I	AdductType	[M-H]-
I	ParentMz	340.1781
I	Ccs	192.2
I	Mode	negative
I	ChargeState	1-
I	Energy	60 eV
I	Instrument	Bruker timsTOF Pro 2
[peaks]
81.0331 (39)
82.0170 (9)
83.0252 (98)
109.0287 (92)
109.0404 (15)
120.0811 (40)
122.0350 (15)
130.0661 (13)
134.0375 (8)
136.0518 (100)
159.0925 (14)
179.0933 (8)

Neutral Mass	341.1852
Fragments	136.0518 C6H6N3O-; 120.0811 C8H10N-; 83.0252 C3H3N2O-
Formula	C18H23N5O2
Rdbe	10
Smiles	Cc1cccc(C)c1NC(=O)CN1CCN(c2ncc[nH]c2=O)CC1
Name	N-(2,6-dimethylphenyl)-2-[4-(3-oxo-3,4-dihydropyrazin-2-yl)piperazin-1-yl]acetamide
